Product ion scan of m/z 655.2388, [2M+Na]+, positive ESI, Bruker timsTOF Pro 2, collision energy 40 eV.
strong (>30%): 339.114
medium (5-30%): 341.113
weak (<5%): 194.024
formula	C17H20N2O2S
precursor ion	C34H40N4NaO4S2+
fragments	339.114 C17H20N2NaO2S+
groups	amide, alcohol, benzene ring, thiazole
smiles	CC(C)c1nc(C(=O)N2CCc3ccccc3C2CO)cs1
name	{2-[2-(propan-2-yl)-1,3-thiazole-4-carbonyl]-1,2,3,4-tetrahydroisoquinolin-1-yl}methanol
